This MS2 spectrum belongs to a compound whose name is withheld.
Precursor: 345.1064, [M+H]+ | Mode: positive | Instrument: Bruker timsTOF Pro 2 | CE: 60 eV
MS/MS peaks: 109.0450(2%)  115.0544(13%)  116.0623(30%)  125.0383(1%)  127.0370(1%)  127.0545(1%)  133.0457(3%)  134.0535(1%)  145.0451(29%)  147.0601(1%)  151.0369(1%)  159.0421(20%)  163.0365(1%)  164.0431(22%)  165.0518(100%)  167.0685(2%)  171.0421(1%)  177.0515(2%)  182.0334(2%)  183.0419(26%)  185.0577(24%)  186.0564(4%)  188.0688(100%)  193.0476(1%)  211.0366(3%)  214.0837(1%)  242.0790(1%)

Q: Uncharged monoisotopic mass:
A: 344.0984
Q: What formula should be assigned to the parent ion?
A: C15H16F3N2O4+
Q: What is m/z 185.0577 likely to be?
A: C10H8F3+
Q: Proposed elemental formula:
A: C15H15F3N2O4
Q: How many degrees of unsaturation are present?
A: 8
Q: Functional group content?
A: carboxylic acid, amide, lactam, benzene ring, trifluoromethyl
Q: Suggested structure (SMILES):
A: CN1C(=O)CC(C(=O)NCC(=O)O)C1c1ccc(C(F)(F)F)cc1
